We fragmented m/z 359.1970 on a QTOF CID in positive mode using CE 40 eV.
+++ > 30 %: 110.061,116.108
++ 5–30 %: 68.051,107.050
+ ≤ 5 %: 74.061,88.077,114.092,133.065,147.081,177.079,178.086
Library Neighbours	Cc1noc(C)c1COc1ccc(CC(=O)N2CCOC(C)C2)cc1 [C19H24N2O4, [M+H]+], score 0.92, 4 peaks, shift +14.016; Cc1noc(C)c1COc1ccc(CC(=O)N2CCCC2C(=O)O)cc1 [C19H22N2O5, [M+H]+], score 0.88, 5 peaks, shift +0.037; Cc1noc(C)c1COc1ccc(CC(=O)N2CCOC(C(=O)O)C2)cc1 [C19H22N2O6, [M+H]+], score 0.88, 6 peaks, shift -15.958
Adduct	[M+H]+
Neutral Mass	358.1893
Formula	C20H26N2O4
Smiles	Cc1noc(C)c1COc1ccc(CC(=O)N2CCOCCC2C)cc1
